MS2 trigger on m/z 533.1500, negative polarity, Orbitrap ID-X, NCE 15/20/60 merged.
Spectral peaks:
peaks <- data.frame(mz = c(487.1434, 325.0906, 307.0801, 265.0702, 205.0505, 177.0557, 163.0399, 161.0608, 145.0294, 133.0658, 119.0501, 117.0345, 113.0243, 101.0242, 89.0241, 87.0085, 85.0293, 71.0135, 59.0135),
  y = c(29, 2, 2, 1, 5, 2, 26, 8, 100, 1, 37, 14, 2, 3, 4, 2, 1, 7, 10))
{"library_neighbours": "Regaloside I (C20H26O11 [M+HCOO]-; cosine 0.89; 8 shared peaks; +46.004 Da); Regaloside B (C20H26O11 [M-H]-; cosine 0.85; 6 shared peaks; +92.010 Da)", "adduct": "[M+HCOO]-", "formula": "C21H28O13", "fragments": "487.1434 C21H27O13-, 163.0399 C9H7O3-, 161.0608 C10H9O2-, 145.0294 C9H5O2-, 119.0501 C8H7O-, 117.0345 C8H5O-, 71.0135 C3H3O2-, 59.0135 C2H3O2-", "neutral_losses": "CH2O2 (formic acid from the adduct) to 487.1434", "class": "Cinnamic acids and derivatives / Hydroxycinnamic acids and derivatives", "smiles": "O=C(C=Cc1ccc(O)cc1)OCC1OC(OC2(CO)OC(CO)C(O)C2O)C(O)C(O)C1O"}
